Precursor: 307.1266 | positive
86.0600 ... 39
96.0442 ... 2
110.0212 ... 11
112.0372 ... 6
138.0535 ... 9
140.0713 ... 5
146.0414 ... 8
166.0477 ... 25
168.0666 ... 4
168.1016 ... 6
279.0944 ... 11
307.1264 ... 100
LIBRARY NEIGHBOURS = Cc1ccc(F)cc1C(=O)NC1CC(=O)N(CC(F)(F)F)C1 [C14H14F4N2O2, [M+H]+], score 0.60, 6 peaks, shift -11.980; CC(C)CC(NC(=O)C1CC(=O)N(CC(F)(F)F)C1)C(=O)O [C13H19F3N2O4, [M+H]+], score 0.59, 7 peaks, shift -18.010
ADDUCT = [M+H-CH3OH]+
NEUTRAL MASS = 338.1453
CANDIDATE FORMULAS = C14H21F3N2O4 (+0.6 ppm), C19H24ClFO2 (+1.9 ppm), C13H24F5O2P (+6.3 ppm); 51 CHNOPSFCl formulas within 10 ppm
FORMULA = C14H21F3N2O4
RDBE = 4
GROUPS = amide; lactam; methoxy; morpholine; trifluoromethyl
SMILES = COCCC1COCCN1C(=O)C1CC(=O)N(CC(F)(F)F)C1
INSTRUMENT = Bruker timsTOF Pro 2
COLLISION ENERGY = stepped 20/40/60 eV
CCS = 160.7
